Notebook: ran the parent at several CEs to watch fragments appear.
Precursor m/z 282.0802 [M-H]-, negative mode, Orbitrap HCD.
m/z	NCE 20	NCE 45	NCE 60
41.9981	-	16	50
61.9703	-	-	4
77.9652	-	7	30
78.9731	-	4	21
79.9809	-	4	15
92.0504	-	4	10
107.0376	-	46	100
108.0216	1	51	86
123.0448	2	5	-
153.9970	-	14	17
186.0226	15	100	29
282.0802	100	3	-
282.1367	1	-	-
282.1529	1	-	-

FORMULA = C13H17NO4S
NAME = (1S)-N-(2-methoxybenzenesulfonyl)-2,2-dimethylcyclopropane-1-carboxamide
SMILES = COc1ccccc1S(=O)(=O)NC(=O)C1CC1(C)C
